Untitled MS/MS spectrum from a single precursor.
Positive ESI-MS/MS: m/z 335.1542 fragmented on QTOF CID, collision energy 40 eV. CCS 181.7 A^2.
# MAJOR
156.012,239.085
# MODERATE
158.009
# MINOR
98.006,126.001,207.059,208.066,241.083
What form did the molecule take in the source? [M+H]+. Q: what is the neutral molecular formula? C16H22N4O2S. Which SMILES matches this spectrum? COCc1nc(C(=O)N2CCCC2Cn2nc(C)cc2C)cs1.
